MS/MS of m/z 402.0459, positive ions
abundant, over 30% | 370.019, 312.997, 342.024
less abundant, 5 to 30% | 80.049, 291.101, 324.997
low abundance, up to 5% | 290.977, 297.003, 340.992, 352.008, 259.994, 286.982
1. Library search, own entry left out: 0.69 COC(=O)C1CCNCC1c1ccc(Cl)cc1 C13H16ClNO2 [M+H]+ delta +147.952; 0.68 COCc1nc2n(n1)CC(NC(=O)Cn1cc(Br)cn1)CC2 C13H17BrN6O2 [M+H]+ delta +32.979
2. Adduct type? [M+H]+
3. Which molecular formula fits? C18H16BrN3O3
4. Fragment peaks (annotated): 370.019 C17H13BrN3O2+; 342.024 C16H13BrN3O+; 312.997 C15H10BrN2O+
5. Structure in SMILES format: COC(=O)CCC1N=C(c2ccccn2)c2cc(Br)ccc2NC1=O
6. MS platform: Orbitrap ID-X
7. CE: 30% (normalized)
